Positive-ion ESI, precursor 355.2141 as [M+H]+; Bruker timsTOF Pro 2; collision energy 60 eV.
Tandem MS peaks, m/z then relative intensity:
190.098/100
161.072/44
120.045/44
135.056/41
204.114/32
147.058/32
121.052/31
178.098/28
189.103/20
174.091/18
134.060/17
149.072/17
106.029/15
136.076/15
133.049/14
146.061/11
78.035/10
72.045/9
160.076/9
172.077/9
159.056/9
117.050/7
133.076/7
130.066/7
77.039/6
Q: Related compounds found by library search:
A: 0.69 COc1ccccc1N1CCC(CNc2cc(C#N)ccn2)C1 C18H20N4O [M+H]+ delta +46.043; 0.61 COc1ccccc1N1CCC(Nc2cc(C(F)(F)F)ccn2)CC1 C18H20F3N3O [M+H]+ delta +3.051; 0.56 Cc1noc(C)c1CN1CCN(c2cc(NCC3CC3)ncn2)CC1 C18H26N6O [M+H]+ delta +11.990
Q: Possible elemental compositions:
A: C11H28FN8O2P (+3.2 ppm), C20H26N4O2 (+3.5 ppm), C12H31ClN8S (-3.6 ppm); 37 CHNOPSFCl formulas within 10 ppm
Q: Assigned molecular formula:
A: C20H26N4O2
Q: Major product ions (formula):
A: 204.114 C11H14N3O+; 190.098 C10H12N3O+; 161.072 C9H9N2O+; 135.056 C7H7N2O+; 120.045 C7H6NO+
Q: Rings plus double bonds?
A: 10
Q: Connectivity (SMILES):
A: COc1ccccc1N1CCC(CNc2ccc(C(=O)N(C)C)cn2)C1
